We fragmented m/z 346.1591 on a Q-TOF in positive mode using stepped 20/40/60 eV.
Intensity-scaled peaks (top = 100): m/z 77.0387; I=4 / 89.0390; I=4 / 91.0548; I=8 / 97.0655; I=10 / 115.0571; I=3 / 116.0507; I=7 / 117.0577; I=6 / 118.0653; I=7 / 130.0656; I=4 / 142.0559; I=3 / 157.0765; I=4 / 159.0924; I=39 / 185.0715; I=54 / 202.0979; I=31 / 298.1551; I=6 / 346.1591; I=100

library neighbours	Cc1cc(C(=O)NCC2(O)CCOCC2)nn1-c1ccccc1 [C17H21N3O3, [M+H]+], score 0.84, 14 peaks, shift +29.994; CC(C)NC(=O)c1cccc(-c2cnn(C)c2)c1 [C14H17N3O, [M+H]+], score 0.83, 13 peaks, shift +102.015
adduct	[M+H]+
formula	C18H23N3O2S
precursor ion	C18H24N3O2S+
rdbe	9
smiles	CSC1(CNC(=O)c2cc(C)n(-c3ccccc3)n2)CCOCC1
